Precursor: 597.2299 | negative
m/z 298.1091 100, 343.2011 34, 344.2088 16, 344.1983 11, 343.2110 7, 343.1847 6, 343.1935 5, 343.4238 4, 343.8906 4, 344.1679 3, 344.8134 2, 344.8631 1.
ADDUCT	[2M-H]-
FORMULA	C15H14FN5O
INSTRUMENT	Bruker timsTOF Pro 2
COLLISION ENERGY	20 eV
CCS	239.5
